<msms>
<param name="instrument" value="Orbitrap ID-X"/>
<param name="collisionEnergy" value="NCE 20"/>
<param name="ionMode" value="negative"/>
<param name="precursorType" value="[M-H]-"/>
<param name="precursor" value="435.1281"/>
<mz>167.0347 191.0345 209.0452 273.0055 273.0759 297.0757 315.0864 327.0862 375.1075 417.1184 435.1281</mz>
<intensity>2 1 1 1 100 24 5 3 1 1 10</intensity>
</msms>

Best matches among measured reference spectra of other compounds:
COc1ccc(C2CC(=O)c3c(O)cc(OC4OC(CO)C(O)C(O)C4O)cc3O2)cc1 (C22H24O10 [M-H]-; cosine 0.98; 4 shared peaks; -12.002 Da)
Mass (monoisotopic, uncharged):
436.1369
Formulas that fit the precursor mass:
C16H18F2N10OS (0.0 ppm), C14H28F3N4O2PS2 (+2.4 ppm), C16H28Cl2F2N2O5 (+2.4 ppm), C21H24O10 (-3.6 ppm), C17H20F4N4O5 (-3.7 ppm); 128 CHNOPSFCl formulas within 5 ppm
From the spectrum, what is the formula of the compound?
C21H24O10
Fragment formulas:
315.0864 C17H15O6-; 297.0757 C17H13O5-; 273.0759 C15H13O5-
Origin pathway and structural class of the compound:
Shikimates and Phenylpropanoids; Flavonoids; Chalcones
What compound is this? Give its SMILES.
O=C(CCc1ccc(O)cc1)c1c(O)cc(OC2OC(CO)C(O)C(O)C2O)cc1O
Which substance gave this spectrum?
Trilobatin
Source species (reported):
Lithocarpus polystachyus, Lithocarpus litseifolius, Lithocarpus pachyphyllus, Balanophora tobiracola, among others
